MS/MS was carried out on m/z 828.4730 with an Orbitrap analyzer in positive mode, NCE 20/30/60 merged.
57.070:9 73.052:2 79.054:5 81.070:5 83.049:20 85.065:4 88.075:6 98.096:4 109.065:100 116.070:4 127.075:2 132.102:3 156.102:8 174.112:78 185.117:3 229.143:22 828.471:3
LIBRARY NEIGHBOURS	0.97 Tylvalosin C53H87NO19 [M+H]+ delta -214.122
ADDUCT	[M+H]+
FORMULA	C42H69NO15
FRAGMENTS	229.143 C12H21O4+, 174.112 C8H16NO3+, 156.102 C8H14NO2+, 109.065 C7H9O+, 88.075 C4H10NO+, 83.049 C5H7O+, 79.054 C6H7+, 57.070 C4H9+
DIAGNOSTIC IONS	57.070 = butyl cation
CLASS	Carbohydrates and carbohydrate conjugates
GROUPS	ester, lactone, aldehyde, alcohol, methoxy, tertiary amine
SMILES	C1(C)CC(CC=O)C(OC2OC(C)C(OC3CC(C)(O)C(OC(=O)CC(C)C)C(C)O3)C(N(C)C)C2O)C(OC)C(OC(C)=O)CC(=O)OC(C)CC=CC=CC1O
NAME	josamycin
